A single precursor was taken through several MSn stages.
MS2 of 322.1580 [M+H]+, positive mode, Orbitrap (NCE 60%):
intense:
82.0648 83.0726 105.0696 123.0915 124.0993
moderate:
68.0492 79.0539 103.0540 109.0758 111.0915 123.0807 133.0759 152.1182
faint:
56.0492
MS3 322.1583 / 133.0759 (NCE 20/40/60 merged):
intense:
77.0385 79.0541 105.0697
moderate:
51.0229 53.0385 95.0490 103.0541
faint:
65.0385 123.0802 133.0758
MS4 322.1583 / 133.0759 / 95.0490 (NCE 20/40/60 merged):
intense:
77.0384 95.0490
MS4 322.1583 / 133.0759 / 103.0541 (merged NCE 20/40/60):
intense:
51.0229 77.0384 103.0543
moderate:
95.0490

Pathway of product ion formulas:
C16H24N3O2S+, minus C8H15NO2S gives C8H9N2+, minus H2N2 gives C8H7+
{"formula": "C16H23N3O2S", "smiles": "Cc1ccc(C)c(S(=O)(=O)N(C)Cc2c(C)nn(C)c2C)c1"}
